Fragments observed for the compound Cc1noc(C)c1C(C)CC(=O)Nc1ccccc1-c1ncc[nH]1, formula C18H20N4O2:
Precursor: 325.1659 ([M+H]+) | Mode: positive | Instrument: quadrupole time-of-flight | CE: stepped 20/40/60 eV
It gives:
strong (>30%): 160.088 [C9H10N3+]
medium (5-30%): 82.065 [C5H8N+] 116.050 [C8H6N+] 124.076 [C7H10NO+] 131.061 143.061 [C9H7N2+] 325.166 [C18H21N4O2+]
weak (<5%): 119.061 [C7H7N2+] 307.155 [C18H19N4O+]
